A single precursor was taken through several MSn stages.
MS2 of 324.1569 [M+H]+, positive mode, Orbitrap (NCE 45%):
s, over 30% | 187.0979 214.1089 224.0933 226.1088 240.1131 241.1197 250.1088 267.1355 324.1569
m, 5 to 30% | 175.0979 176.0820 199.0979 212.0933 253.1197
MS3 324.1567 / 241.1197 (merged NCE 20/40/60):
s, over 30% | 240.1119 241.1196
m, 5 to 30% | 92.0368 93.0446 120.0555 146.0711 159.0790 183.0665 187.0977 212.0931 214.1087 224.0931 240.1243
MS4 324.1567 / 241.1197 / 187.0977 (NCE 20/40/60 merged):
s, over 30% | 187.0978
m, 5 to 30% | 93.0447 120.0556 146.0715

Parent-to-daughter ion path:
C16H18N7O+, minus C4H5NO gives C12H13N6+, minus C2H2N2 gives C10H11N4+
Question: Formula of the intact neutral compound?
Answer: C16H17N7O
Question: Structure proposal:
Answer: c1(C2CC2)cc2c(Nc3cnn(C4CCNC4=O)c3)nccn2n1
